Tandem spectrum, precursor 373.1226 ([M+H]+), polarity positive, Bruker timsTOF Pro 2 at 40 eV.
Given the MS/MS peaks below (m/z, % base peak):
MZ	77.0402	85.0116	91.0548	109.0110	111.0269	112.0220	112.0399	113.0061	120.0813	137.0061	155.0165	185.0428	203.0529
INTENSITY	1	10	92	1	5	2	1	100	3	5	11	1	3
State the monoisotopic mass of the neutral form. 372.1144. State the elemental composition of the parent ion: C19H21N2O4S+. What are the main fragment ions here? 155.0165 C7H7O2S+, 137.0061 C7H5OS+, 111.0269 C6H7S+, 91.0548 C7H7+, 85.0116 C4H5S+. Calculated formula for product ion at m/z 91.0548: C7H7+. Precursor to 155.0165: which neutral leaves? C12H14N2O2. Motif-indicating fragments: 91.0548 = benzyl/tropylium. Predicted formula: C19H20N2O4S. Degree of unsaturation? 11. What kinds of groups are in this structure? carboxylic acid, amide, lactam, benzene ring, thiophene. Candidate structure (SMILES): O=C(O)CC(NC(=O)C1CC(=O)N(Cc2ccccc2)C1)c1cccs1.
